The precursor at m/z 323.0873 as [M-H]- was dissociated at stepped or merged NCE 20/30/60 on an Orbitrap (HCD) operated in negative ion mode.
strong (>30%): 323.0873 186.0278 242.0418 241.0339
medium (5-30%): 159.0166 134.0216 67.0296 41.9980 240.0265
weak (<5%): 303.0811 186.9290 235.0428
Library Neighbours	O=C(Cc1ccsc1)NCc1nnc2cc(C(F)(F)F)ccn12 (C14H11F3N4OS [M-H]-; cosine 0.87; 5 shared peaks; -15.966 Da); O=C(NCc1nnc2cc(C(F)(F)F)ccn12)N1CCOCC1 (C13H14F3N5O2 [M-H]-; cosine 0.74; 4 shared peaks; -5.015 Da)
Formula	C13H11F3N6O
Fragments	303.0811 C13H9F2N6O-; 242.0418 C9H5F3N4O-; 241.0339 C9H4F3N4O-; 186.0278 C7H3F3N3-; 67.0296 C3H3N2-; 41.9980 CNO-
Diagnostic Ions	41.9980 = cyanate
Smiles	O=C(Cn1ccnc1)NCc1nnc2cc(C(F)(F)F)ccn12
